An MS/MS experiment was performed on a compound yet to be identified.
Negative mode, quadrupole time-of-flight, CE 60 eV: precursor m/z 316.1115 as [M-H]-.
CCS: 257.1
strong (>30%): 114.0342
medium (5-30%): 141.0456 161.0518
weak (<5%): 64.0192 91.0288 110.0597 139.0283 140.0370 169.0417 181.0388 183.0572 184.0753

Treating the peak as [M-H]- leaves a neutral of 316.1115 + 1.0073 = 317.1188 Da.
50 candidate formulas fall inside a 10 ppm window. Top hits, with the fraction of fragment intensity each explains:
C14H21FNO4P -1.4 ppm, 100%
C17H20NO3P +2.2 ppm, 99%
C16H19N3O2S -3.2 ppm, 100%
C16H16FN3O3 +3.8 ppm, 100%
C14H13F2N7 -4.0 ppm, 99%
Both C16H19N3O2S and C16H16FN3O3 rationalize the MS/MS pattern to the same extent, and the correct formula is C16H16FN3O3 (+3.8 ppm, RDBE 10).
The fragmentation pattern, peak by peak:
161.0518 C9H6FN2-, loss of C7H9NO3
141.0456 C9H5N2-, loss of C7H10FNO3
The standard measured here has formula C16H16FN3O3 and structure O=C(O)C1CCCCN1C(=O)c1ccc(-n2cccn2)c(F)c1.
